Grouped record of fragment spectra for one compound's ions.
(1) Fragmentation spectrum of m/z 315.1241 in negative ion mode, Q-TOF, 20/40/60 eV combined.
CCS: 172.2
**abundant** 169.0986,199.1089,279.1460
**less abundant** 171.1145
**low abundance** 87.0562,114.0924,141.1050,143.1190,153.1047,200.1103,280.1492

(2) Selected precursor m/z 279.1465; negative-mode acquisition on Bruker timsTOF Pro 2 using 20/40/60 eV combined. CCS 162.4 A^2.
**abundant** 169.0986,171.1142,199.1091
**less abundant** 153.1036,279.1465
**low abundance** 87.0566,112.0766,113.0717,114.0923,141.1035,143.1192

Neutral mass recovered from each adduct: 280.1547 from 315.1241 as [M+Cl]-, 280.1538 from 279.1465 as [M-H]-.
1. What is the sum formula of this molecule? C13H20N4O3
2. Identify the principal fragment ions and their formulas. from the [M+Cl]- precursor, 279.1460 C13H19N4O3-, 199.1089 C9H15N2O3-, 171.1145 C8H15N2O2-, 169.0986 C8H13N2O2-, 143.1190 C7H15N2O-
3. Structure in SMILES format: CN(Cc1ncc[nH]1)C(=O)CN1CCCCC(O)C1=O
4. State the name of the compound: 2-(3-hydroxy-2-oxoazepan-1-yl)-N-[(1H-imidazol-2-yl)methyl]-N-methylacetamide
